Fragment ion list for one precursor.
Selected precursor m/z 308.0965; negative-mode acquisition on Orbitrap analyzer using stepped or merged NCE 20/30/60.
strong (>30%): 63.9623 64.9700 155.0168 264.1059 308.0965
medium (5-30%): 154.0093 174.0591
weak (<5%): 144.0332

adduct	[M-H]-
formula	C15H19NO4S
smiles	CC1=CC(C)CN(S(=O)(=O)c2ccc(C(=O)O)c(C)c2)C1
